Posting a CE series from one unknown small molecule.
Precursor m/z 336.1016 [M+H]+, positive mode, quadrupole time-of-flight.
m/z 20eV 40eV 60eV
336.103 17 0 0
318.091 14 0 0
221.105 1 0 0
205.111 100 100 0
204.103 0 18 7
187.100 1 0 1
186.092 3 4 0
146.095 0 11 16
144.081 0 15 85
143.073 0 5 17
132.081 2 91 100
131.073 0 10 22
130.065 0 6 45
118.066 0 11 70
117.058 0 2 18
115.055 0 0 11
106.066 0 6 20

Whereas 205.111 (C12H15NO2+) is the most intense fragment under gentle conditions, 132.081 (C9H10N+) prevails under harsh ones.
{"fragments": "318.091 C15H16N3O3S+; 205.111 C12H15NO2+; 204.103 C12H14NO2+; 146.095 C10H12N+; 144.081 C10H10N+; 143.073 C10H9N+; 132.081 C9H10N+; 131.073 C9H9N+", "formula": "C15H17N3O4S", "smiles": "O=C(O)CCC1Cc2ccccc2N(S(=O)(=O)c2c[nH]cn2)C1"}
